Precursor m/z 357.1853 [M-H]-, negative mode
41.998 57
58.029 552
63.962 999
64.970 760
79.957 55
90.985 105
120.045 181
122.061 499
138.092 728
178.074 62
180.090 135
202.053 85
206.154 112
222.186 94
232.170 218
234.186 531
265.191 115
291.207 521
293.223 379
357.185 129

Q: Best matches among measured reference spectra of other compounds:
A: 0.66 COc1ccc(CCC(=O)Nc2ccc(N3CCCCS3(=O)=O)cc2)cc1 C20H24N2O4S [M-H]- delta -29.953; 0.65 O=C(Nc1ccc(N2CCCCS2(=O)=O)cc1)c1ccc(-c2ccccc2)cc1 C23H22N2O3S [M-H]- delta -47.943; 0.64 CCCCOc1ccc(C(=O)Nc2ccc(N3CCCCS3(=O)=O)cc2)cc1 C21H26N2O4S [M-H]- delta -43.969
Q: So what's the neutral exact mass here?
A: 358.1926
Q: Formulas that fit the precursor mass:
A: C17H30N2O4S (-0.1 ppm), C20H26F4O (+1.7 ppm), C25H26O2 (-2.0 ppm), C14H28F2N2O6 (+2.9 ppm); 28 CHNOPSFCl formulas within 5 ppm
Q: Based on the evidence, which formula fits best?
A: C17H30N2O4S
Q: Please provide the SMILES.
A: CC(=O)N1CC2(C1)C(C(=O)NC(C)(C)CC(C)(C)C)CCS2(=O)=O
Q: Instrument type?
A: Orbitrap ID-X
Q: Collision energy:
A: 30% (normalized)
